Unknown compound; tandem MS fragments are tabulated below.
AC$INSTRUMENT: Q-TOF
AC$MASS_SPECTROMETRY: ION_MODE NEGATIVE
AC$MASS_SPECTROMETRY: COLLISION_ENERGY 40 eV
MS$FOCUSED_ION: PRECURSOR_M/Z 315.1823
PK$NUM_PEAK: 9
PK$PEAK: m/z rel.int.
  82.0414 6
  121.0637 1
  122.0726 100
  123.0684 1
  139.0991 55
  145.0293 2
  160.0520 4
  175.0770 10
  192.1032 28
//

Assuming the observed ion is [M-H]-, M is 315.1823 + 1.0073 = 316.1896 Da.
Accurate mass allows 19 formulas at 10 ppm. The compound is C17H24N4O2 (-1.1 ppm, 8 rings plus double bonds).
What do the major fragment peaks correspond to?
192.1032 C11H14NO2-, loss of C6H9N3
175.0770 C11H11O2-, loss of C6H12N4
160.0520 C8H6N3O-, loss of C9H17NO
139.0991 C6H11N4-, loss of C11H12O2
122.0726 C6H8N3-, loss of C11H15NO2
82.0414 C3H4N3-, loss of C14H19NO2
Annotation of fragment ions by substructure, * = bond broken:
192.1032 *NC(=O)CC(C)c1cccc(OC)c1
175.0770 *C(=O)CC(C)c1cccc(OC)c1
139.0991 *NC(CC)c1nc(C)n[nH]1
122.0726 *C(CC)c1nc(C)n[nH]1
What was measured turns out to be CCC(NC(=O)CC(C)c1cccc(OC)c1)c1nc(C)n[nH]1, i.e. C17H24N4O2.
